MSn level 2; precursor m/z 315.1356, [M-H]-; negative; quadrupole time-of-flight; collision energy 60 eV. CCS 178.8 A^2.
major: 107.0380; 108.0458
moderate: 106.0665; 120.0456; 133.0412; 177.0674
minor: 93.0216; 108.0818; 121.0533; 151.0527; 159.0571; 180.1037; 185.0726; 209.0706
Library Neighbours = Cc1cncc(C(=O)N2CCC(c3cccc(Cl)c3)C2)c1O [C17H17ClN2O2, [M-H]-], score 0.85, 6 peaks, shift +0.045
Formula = C17H20N2O4
Fragments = 180.1037 C10H14NO2-; 177.0674 C9H9N2O2-; 159.0571 C9H7N2O-; 133.0412 C7H5N2O-; 120.0456 C7H6NO-; 108.0458 C6H6NO-; 107.0380 C6H5NO-; 106.0665 C7H8N-
Rdbe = 9
Name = 5-{2-[5-(methoxymethyl)furan-2-yl]pyrrolidine-1-carbonyl}-2-methyl-1,4-dihydropyridin-4-one
Smiles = c1cc(C2CCCN2C(=O)c2c[nH]c(C)cc2=O)oc1COC
